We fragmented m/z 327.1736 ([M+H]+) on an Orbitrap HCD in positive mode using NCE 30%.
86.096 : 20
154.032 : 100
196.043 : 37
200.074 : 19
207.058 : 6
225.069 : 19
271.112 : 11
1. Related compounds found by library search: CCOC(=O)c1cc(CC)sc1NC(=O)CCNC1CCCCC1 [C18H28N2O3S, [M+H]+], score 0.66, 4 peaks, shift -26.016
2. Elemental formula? C16H26N2O3S
3. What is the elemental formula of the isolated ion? C16H27N2O3S+
4. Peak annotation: 271.112 C12H19N2O3S+, 225.069 C10H13N2O2S+, 207.058 C10H11N2OS+, 200.074 C9H14NO2S+, 196.043 C9H10NO2S+, 154.032 C7H8NOS+, 86.096 C5H12N+
5. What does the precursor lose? C4H8 (butene) to 271.112
6. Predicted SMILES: CCOC(=O)c1cc(CC)sc1NC(=O)CCNC(C)(C)C
7. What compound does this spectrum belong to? ethyl 2-[(N-tert-butyl-beta-alanyl)amino]-5-ethylthiophene-3-carboxylate
